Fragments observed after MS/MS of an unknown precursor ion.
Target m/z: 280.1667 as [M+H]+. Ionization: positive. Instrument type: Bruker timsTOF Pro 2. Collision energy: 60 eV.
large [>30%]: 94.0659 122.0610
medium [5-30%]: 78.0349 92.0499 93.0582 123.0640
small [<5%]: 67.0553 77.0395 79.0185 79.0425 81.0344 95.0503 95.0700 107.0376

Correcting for [M+H]+, the parent compound comes out at 280.1667 - 1.0073 = 279.1594 Da.
Neutral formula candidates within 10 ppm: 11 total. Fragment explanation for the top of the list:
C11H22FN3O4 0.0 ppm, 95%
C14H21N3O3 +4.1 ppm, 99%
C12H18FN7 -4.8 ppm, 53%
Formula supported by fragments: C14H21N3O3, +4.1 ppm, RDBE 6.
Explaining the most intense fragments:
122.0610 C7H8NO+, loss of C7H14N2O2
94.0659 C6H8N+, loss of C8H14N2O3
93.0582 C6H7N+, loss of C8H15N2O3
92.0499 C6H6N+, loss of C8H16N2O3
78.0349 C5H4N+, loss of C9H18N2O3
77.0395 C6H5+, loss of C8H17N3O3
Bond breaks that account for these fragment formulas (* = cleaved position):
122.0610 *Cc1ccc(OC)nc1
94.0659 *Cc1ccc(*)nc1
93.0582 *Cc1ccc(*)nc1
92.0499 *Cc1ccc(*)nc1
ID: n1cc(CN2CCCC(O)(CC(N)=O)C2)ccc1OC  FORMULA: C14H21N3O3
